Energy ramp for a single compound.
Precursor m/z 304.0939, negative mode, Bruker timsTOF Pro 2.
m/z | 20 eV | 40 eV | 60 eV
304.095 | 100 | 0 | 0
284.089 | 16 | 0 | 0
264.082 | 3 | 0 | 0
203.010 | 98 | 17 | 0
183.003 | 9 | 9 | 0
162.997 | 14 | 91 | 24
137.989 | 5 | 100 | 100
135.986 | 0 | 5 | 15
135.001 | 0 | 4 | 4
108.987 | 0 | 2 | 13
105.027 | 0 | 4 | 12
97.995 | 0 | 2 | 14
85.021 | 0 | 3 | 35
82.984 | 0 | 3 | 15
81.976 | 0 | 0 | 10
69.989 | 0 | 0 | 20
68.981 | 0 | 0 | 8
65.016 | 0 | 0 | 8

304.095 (C12H16F2N3O2S-) rules the low-energy spectrum, and 137.989 (C5H2N2OS-) rules the high-energy one.
Question: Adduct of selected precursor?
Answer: [M-H]-
Question: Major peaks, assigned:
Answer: 284.089 C12H15FN3O2S-, 203.010 C7H5F2N2OS-, 162.997 C7H3N2OS-, 137.989 C5H2N2OS-, 135.986 C6H2NOS-, 108.987 C4HN2S-, 97.995 C3H2N2S-, 82.984 C3HNS-
Question: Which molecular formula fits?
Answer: C12H17F2N3O2S
Question: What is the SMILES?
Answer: O=C(Cc1csc(NCC(F)F)n1)N1CCCC(O)C1
Question: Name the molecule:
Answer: 2-{2-[(2,2-difluoroethyl)amino]-1,3-thiazol-4-yl}-1-(3-hydroxypiperidin-1-yl)ethan-1-one
